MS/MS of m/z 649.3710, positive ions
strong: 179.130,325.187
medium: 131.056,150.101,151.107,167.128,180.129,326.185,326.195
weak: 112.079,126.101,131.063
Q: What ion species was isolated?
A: [2M+H]+
Q: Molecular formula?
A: C16H20N8
Q: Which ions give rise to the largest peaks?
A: 325.187 C16H21N8+; 179.130 C9H15N4+; 167.128 C8H15N4+; 150.101 C8H12N3+; 126.101 C6H12N3+
Q: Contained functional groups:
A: secondary amine; benzene ring
Q: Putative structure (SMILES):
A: CCc1nc2n(n1)CC(NCc1nnnn1-c1ccccc1)CC2
Q: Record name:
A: 2-ethyl-N-[(1-phenyl-1H-1,2,3,4-tetrazol-5-yl)methyl]-5H,6H,7H,8H-[1,2,4]triazolo[1,5-a]pyridin-6-amine
Q: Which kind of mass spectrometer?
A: Bruker timsTOF Pro 2
Q: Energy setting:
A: 40 eV
Q: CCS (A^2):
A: 249.4
